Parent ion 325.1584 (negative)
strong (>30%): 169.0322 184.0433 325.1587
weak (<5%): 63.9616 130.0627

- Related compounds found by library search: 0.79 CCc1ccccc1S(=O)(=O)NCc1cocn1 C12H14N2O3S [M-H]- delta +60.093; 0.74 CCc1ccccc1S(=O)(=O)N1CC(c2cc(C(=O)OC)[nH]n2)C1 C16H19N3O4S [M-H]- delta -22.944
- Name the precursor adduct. [M-H]-
- Candidate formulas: C16H26N2O3S (-2.3 ppm), C24H22O (-4.3 ppm), C16H23FN2O4 (+4.6 ppm), C21H23FO2 (-7.8 ppm), C12H26N2O8 (-9.9 ppm); 39 CHNOPSFCl formulas within 10 ppm
- Formula: C16H26N2O3S
- Fragmentation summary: 184.0433 C8H10NO2S-, 169.0322 C8H9O2S-
- Structural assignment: CCN(CC)C(=O)CCCNS(=O)(=O)c1ccc(C)cc1C
- Give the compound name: 4-(2,4-dimethylbenzenesulfonamido)-N,N-diethylbutanamide
- MS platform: Bruker timsTOF Pro 2
- Energy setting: 20/40/60 eV combined
- CCS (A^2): 180.9
